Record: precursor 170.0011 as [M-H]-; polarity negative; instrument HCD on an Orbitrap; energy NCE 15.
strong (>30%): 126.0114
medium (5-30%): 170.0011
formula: C7H6ClNO2
fragments: 126.0114 C6H5ClN-
rdbe: 5
smiles: c1(Cl)cncc(C(=O)O)c1C
name: 5-Chloro-4-methylnicotinic acid
